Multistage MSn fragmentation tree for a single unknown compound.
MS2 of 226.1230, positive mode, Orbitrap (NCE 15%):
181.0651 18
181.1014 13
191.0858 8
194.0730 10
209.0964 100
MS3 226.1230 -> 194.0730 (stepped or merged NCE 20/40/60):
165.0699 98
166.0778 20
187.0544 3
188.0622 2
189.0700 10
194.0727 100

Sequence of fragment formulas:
C15H16NO+ -(CH6N)-> C14H10O+
ADDUCT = [M+H]+
FORMULA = C15H15NO
SMILES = NC1CC1c1ccc(-c2cccc(O)c2)cc1
NAME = OG-L002
